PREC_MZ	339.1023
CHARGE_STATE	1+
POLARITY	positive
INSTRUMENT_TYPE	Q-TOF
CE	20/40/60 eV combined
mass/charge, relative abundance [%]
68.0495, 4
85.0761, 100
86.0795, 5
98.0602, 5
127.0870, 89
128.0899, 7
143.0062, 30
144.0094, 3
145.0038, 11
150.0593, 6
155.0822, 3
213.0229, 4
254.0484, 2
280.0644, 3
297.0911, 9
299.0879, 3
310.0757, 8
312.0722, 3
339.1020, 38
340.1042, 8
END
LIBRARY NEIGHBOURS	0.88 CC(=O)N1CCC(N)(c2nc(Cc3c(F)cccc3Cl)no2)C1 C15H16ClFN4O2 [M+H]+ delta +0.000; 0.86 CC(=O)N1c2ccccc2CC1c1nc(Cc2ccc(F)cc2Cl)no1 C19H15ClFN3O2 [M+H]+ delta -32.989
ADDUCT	[M+H]+
CANDIDATE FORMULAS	C15H16ClFN4O2 (+1.3 ppm), C17H16F2O5 (-4.6 ppm), C12H22ClF3O3S (+5.9 ppm), C15H21ClF2O2S (+9.3 ppm); 92 CHNOPSFCl formulas within 10 ppm
FORMULA	C15H16ClFN4O2
SMILES	CC(=O)N1CCC(N)(c2nc(Cc3cccc(Cl)c3F)no2)C1
